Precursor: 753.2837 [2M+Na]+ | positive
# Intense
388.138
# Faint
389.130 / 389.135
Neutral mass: 365.1488
Composition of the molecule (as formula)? C19H19N5O3
Which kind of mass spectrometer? Bruker timsTOF Pro 2
Energy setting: 40 eV
Collision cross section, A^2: 271.5
